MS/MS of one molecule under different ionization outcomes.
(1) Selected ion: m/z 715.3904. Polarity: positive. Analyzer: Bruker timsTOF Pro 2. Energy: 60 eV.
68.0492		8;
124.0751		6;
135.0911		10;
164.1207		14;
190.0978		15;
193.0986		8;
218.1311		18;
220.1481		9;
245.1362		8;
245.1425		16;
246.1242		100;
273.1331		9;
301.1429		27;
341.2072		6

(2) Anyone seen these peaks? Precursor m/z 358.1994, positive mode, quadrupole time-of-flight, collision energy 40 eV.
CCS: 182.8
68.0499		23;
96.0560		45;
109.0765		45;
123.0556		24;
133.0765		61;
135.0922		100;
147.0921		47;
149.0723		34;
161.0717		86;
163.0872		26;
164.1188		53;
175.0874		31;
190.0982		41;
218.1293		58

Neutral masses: 357.1916 from 715.3904 as [2M+H]+, 357.1921 from 358.1994 as [M+H]+.
{"formula": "C17H23N7O2", "fragments": "from the [M+H]+ precursor, 218.1293 C12H16N3O+; 164.1188 C9H14N3+; 161.0717 C9H9N2O+; 135.0922 C8H11N2+; 133.0765 C8H9N2+", "smiles": "Cc1c(C2C(C(=O)NCc3cnnn3C)CC(=O)N2C2CC2)cnn1C"}
